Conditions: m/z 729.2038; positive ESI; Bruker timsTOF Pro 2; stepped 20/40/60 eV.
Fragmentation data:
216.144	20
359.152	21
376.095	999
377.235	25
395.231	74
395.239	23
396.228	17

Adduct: [2M+Na]+
Elemental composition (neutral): C20H16FNO4
Formula, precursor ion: C40H32F2N2NaO8+
Main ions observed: 376.095 C20H16FNNaO4+
